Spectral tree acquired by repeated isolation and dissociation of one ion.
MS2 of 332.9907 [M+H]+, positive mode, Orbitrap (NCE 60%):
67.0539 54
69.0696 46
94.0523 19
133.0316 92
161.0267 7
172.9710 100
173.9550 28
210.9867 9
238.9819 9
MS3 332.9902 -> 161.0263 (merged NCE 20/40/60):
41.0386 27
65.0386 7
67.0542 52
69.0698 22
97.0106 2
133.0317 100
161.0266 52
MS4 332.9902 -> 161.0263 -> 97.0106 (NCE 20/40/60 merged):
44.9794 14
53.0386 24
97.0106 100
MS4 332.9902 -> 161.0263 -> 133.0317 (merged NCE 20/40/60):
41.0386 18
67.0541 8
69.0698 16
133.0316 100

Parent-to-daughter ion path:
C11H14BrN2O3S+ -(C5H5BrN2)-> C6H9O3S+ -(CH4O3)-> C5H5S+
C11H14BrN2O3S+ -(C5H5BrN2)-> C6H9O3S+ -(CO)-> C5H9O2S+
Which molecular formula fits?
C11H13BrN2O3S
Structure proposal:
O=C(CC1CCS(=O)(=O)C1)Nc1ccc(Br)cn1
